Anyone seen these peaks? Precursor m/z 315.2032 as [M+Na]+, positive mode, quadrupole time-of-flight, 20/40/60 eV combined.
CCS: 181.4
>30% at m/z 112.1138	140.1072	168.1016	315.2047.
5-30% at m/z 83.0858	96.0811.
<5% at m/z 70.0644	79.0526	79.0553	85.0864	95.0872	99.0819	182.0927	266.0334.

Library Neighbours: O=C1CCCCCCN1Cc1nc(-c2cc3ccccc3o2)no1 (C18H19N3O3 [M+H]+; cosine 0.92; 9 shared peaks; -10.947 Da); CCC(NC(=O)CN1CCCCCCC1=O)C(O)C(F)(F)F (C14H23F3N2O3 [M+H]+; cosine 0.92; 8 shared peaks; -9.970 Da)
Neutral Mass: 292.2151
Formula: C17H28N2O2
Fragments: 168.1016 C9H14NO2+, 140.1072 C8H14NO+, 112.1138 C7H14N+, 96.0811 C6H10N+, 83.0858 C6H11+
Smiles: C1CC2CC1CN2C(=O)NC1CCOC2(CCCCC2)C1
Name: N-{1-oxaspiro[5.5]undecan-4-yl}-2-azabicyclo[2.2.1]heptane-2-carboxamide
